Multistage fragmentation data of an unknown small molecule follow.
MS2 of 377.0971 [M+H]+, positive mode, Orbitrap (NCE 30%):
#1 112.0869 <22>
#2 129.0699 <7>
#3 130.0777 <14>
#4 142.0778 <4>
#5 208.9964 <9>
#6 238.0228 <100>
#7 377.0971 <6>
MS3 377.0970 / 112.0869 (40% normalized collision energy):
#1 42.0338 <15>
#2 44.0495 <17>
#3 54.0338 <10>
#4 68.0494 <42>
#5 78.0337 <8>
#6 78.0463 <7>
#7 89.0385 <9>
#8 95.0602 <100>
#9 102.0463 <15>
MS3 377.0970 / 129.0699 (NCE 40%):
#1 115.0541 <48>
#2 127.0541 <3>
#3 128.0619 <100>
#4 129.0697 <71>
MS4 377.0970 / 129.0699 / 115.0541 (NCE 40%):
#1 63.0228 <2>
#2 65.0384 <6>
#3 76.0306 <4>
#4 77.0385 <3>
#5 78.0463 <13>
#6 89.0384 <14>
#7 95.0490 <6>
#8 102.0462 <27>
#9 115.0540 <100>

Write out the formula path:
C17H22BrN4O+, minus C12H12BrNO gives C5H10N3+
C17H22BrN4O+, minus C7H13BrN4O gives C10H9+, minus CH2 gives C9H7+
1. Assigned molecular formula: C17H21BrN4O
2. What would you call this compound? 2-[2-(3-bromophenyl)pyrrolidin-1-yl]-N-(3,5-dimethyl-1H-pyrazol-4-yl)acetamide
3. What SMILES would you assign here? Cc1n[nH]c(C)c1NC(=O)CN1CCCC1c1cccc(Br)c1
